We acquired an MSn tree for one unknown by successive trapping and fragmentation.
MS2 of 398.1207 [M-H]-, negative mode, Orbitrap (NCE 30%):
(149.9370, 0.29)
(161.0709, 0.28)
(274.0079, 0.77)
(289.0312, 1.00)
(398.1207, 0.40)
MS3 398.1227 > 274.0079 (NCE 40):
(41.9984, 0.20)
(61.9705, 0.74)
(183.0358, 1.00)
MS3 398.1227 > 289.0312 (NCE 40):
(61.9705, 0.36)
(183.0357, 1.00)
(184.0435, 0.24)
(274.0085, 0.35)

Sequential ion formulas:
C17H24N3O4S2- -(C7H11N)-> C10H13N2O4S2-
{"formula": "C17H25N3O4S2", "smiles": "CCNS(=O)(=O)c1ccc(C(=O)N=S2(=O)CCCC3(CCCN3)C2)cc1"}
